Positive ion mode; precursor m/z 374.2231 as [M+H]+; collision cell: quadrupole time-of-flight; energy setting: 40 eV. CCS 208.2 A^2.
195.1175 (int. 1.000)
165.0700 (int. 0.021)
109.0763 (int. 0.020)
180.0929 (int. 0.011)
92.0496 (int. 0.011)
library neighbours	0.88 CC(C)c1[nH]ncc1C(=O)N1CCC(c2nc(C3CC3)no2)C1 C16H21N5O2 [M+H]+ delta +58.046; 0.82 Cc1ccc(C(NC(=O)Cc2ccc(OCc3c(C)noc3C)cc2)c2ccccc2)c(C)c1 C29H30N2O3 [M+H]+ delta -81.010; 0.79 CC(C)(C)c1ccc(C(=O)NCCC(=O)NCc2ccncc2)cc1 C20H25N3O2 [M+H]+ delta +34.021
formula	C24H27N3O
precursor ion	C24H28N3O+
fragments	195.1175 C15H15+
smiles	Cc1cc(C)cc(-c2ccc(CNCCC(=O)NCc3ccccn3)cc2)c1
name	3-[({3',5'-dimethyl-[1,1'-biphenyl]-4-yl}methyl)amino]-N-[(pyridin-2-yl)methyl]propanamide
